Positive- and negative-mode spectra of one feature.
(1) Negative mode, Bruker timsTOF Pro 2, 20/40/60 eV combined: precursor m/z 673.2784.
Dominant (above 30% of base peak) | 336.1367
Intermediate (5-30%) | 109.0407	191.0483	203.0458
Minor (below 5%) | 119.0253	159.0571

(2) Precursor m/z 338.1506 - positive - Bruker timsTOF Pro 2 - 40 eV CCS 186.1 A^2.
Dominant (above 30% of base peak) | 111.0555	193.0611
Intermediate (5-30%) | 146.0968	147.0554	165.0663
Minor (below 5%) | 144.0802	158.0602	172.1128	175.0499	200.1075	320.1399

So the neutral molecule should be 337.1428 from 673.2784 as [2M-H]-; 337.1433 from 338.1506 as [M+H]+.
Write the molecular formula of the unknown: C19H19N3O3
Give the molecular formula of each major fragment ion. from the [2M-H]- precursor, 336.1367 C19H18N3O3-; 203.0458 C10H7N2O3-; 109.0407 C5H5N2O-
Structure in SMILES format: O=C(Nc1cnccc1O)C1CC(=O)N(c2ccc3c(c2)CCC3)C1
